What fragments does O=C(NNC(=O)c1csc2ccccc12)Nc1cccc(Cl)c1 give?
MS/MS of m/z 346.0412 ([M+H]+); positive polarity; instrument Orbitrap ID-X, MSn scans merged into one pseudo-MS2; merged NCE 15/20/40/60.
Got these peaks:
mz | 59.0239 | 63.0228 | 65.0385 | 75.0228 | 89.0384 | 91.0541 | 93.0572 | 121.0105 | 128.0260 | 133.0105 | 135.0262 | 148.0214 | 151.0211 | 161.0054 | 193.0429 | 219.0223
Height | 139 | 59 | 38 | 32 | 999 | 200 | 82 | 184 | 97 | 406 | 546 | 102 | 48 | 936 | 467 | 84
label | CH3N2O+ | - | - | C6H3+ | - | - | C6H7N+ | - | C6H7ClN+ | C8H5S+ | C8H7S+ | C8H6NS+ | - | C9H5OS+ | C9H9N2OS+ | C10H7N2O2S+
